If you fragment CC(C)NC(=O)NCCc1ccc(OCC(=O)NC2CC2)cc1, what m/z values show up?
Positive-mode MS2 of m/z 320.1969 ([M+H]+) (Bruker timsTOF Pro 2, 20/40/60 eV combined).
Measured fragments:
70.065   0.102
103.055   0.199
121.065   0.258
133.065   0.157
218.118   1.000
235.145   0.575
320.196   0.115
